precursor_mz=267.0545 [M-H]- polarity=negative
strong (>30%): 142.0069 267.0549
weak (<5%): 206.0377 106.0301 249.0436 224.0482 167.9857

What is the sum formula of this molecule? C12H13ClN2O3. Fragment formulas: 206.0377 C11H9ClNO-, 142.0069 C6H5ClNO-, 106.0301 C6H4NO-. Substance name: N-(5-chloro-2-hydroxyphenyl)-6-oxopiperidine-3-carboxamide. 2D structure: O=C1CCC(C(=O)Nc2cc(Cl)ccc2O)CN1. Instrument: Bruker timsTOF Pro 2. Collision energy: 20/40/60 eV combined. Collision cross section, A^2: 158.8.
